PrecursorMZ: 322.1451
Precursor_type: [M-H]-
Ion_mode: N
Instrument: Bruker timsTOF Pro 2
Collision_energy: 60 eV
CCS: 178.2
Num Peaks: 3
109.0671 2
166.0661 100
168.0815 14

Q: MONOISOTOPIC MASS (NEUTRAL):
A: 323.1521
Q: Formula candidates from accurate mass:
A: C20H21NO3 (+0.7 ppm), C13H27ClN3O2P (-1.7 ppm), C15H24F3NOS (-2.1 ppm), C10H19F6N5 (-6.5 ppm), C17H25NO3S (-9.7 ppm); 34 CHNOPSFCl formulas within 10 ppm
Q: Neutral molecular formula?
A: C20H21NO3
Q: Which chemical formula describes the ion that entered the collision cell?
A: C20H20NO3-
Q: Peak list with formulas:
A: 168.0815 C12H10N-; 166.0661 C12H8N-
Q: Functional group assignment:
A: carboxylic acid, amide, benzene ring
Q: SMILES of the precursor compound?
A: O=C(O)C1CCCCC1C(=O)Nc1ccccc1-c1ccccc1
